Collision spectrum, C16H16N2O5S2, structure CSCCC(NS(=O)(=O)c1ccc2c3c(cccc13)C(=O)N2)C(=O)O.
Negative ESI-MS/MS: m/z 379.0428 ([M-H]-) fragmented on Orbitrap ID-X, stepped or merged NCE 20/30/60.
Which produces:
mz 379.0416 height 36 label C16H15N2O5S2- / mz 247.0173 height 9 label C11H7N2O3S- / mz 232.0062 height 83
mz 184.0396 height 5 / mz 183.0557 height 7 / mz 168.0448 height 100 label C11H6NO-
mz 64.9697 height 3 label HO2S-
